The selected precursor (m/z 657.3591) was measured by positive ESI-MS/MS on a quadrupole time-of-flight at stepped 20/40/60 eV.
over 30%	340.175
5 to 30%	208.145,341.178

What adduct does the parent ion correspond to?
[2M+Na]+
What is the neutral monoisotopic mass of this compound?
317.1852
Suggest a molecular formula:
C16H23N5O2
Major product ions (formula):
340.175 C16H23N5NaO2+, 208.145 C11H18N3O+
Structure, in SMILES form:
CCc1nnc(C2CCCN(Cc3nc(C4CC4)no3)C2C)o1
